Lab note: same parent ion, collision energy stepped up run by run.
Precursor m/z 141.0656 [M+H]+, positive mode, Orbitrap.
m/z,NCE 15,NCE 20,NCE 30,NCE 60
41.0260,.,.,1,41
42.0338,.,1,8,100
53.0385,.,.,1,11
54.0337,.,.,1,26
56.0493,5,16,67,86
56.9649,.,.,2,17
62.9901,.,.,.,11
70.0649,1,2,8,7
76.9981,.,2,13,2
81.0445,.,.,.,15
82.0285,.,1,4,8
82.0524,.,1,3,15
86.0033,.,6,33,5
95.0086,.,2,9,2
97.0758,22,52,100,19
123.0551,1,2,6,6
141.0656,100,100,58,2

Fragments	97.0758 C5H9N2+; 82.0524 C4H6N2+; 81.0445 C4H5N2+
Formula	C6H8N2O2
Smiles	Cc1cc(C(=O)O)n(C)n1
Name	1,3-Dimethyl-1H-pyrazole-5-carboxylic acid
